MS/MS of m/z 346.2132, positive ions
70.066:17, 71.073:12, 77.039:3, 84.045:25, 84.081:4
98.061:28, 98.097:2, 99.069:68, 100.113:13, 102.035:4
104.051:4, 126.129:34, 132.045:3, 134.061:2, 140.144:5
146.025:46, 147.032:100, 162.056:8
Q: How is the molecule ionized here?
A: [M+H]+
Q: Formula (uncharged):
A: C19H27N3O3
Q: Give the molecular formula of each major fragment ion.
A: 147.032 C8H5NO2+, 146.025 C8H4NO2+, 126.129 C8H16N+, 99.069 C5H9NO+, 98.061 C5H8NO+
Q: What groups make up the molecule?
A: amide; methoxy; tertiary amine; nitrile; benzene ring; piperidine
Q: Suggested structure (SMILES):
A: COc1cc(C#N)ccc1OCC(=O)NCC(C)N1CCC(C)CC1
Q: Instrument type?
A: Bruker timsTOF Pro 2
Q: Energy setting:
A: 60 eV
Q: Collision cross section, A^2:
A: 191.7
